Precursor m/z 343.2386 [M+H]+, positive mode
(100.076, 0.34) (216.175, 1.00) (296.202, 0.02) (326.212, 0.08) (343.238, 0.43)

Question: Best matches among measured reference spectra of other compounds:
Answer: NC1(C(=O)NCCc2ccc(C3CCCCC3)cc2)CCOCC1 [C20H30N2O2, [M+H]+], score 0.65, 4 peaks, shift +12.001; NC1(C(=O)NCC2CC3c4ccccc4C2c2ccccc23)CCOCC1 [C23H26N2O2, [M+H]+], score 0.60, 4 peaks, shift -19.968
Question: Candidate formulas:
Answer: C21H30N2O2 (+1.7 ppm), C18H34ClF3 (+3.5 ppm), C16H30F4N2O (+5.5 ppm), C14H27FN8O (+6.2 ppm); 21 CHNOPSFCl formulas within 10 ppm
Question: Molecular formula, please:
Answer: C21H30N2O2
Question: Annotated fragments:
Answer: 326.212 C21H28NO2+, 216.175 C15H22N+, 100.076 C5H10NO+
Question: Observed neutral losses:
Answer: H3N (ammonia) to 326.212
Question: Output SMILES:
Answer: NC1(C(=O)N2CCCC3(CCCCc4ccccc43)C2)CCOCC1
Question: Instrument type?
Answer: Bruker timsTOF Pro 2
Question: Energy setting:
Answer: 20 eV
Question: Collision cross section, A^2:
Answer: 181.1
